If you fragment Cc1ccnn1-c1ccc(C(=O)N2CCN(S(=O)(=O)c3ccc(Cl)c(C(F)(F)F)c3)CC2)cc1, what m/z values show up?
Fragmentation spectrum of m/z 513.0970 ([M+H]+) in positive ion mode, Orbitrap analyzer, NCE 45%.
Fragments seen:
(85.0758) 10 (C4H9N2+)
(158.0836) 13 (C10H10N2+)
(185.0712) 100 (C11H9N2O+)
(242.9494) 4 (C7H3ClF3O2S+)
